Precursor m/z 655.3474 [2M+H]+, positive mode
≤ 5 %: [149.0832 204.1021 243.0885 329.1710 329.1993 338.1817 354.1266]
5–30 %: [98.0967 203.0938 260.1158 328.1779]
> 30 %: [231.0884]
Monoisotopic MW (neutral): 327.1695. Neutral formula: C17H21N5O2. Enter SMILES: Cc1n[nH]c2ncc(NC(=O)C3CC(=O)N(C4CCCC4)C3)cc12. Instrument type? Bruker timsTOF Pro 2. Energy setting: 60 eV. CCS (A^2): 258.9.
